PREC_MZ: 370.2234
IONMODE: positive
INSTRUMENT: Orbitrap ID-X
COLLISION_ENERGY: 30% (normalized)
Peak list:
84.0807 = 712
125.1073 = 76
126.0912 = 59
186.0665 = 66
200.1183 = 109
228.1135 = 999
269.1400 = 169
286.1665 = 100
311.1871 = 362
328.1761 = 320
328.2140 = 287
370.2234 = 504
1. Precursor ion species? [M+H]+
2. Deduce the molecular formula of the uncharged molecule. C20H27N5O2
3. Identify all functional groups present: amide; pyridine; piperidine; pyrazole
4. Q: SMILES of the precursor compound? CC(=O)NC1CCCN(C(=O)c2cc(C3CC3)nc3c2cnn3C(C)C)C1
